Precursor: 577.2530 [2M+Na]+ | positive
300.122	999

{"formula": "C15H19NO4", "fragments": "300.122 C15H19NNaO4+", "instrument": "Bruker timsTOF Pro 2", "collision_energy": "20 eV", "ccs": "247.4"}
